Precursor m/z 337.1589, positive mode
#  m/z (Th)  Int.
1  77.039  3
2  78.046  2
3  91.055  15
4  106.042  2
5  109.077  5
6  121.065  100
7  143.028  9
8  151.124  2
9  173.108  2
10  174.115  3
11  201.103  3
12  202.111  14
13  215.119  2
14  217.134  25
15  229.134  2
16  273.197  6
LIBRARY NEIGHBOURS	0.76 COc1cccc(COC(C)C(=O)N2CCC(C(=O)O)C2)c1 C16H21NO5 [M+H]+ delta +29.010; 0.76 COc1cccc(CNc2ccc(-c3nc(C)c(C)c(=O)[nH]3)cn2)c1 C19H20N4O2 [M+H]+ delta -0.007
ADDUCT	[M+H]+
CANDIDATE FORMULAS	C7H20ClF3N10 (+1.0 ppm), C17H21F5O (+1.1 ppm), C17H24N2O3S (+2.6 ppm), C9H20F4N6O3 (-5.0 ppm), C9H23ClF2N6O3 (+8.3 ppm); 50 CHNOPSFCl formulas within 10 ppm
FORMULA	C17H24N2O3S
FRAGMENTS	143.028 C5H7N2OS+, 121.065 C8H9O+, 91.055 C7H7+
SMILES	CCCCn1c(S(=O)(=O)Cc2cccc(OC)c2)nc(C)c1C
NAME	1-butyl-2-[(3-methoxyphenyl)methanesulfonyl]-4,5-dimethyl-1H-imidazole
INSTRUMENT	Bruker timsTOF Pro 2
COLLISION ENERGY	40 eV
CCS	173.5
